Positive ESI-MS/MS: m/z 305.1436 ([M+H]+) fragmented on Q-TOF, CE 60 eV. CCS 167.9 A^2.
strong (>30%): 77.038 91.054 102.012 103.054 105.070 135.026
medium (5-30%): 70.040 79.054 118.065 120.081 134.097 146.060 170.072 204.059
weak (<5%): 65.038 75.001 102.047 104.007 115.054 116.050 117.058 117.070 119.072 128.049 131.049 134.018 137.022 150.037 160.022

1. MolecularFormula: C15H20N4OS
2. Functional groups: amide; thioether; benzene ring
3. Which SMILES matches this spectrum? CNC(=O)C(Cc1ccccc1)Sc1nncn1C(C)C
